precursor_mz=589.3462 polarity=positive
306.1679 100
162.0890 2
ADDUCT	[2M+Na]+
FORMULA	C15H25NO4
FRAGMENTS	306.1679 C15H25NNaO4+
RDBE	4
SMILES	CC(OCC1CC1)C(=O)N1CCCCC1CCC(=O)O
NAME	3-{1-[2-(cyclopropylmethoxy)propanoyl]piperidin-2-yl}propanoic acid
INSTRUMENT	Bruker timsTOF Pro 2
COLLISION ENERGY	40 eV
CCS	233.6
